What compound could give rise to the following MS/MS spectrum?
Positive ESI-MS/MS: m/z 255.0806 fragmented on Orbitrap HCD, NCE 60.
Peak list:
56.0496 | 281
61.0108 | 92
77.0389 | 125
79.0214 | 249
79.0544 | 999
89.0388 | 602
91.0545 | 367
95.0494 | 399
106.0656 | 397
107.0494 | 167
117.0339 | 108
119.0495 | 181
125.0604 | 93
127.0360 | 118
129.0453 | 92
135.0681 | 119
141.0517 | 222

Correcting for [M+H]+, the parent compound comes out at 255.0806 - 1.0073 = 254.0733 Da.
Mass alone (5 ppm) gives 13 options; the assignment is C11H14N2O3S, error +3.2 ppm, RDBE 6.
Fragments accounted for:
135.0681 C8H9NO+, loss of C3H6NO2S
119.0495 C8H7O+, loss of C3H8N2O2S
106.0656 C7H8N+, loss of C4H7NO3S
91.0545 C7H7+, loss of C4H8N2O3S
89.0388 C7H5+, loss of C4H10N2O3S
77.0389 C6H5+, loss of C5H10N2O3S; phenyl
56.0496 C3H6N+, loss of C8H9NO3S
Fragments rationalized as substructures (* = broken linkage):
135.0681 *c1ccc(C)c(C(N)=O)c1
119.0495 *C(=O)c1cc(*)ccc1C
91.0545 *c1ccc(C)c(*)c1
89.0388 *c1ccc(C)c(*)c1
Compound: Cc1ccc(S(=O)(=O)NC2CC2)cc1C(N)=O; Formula: C11H14N2O3S
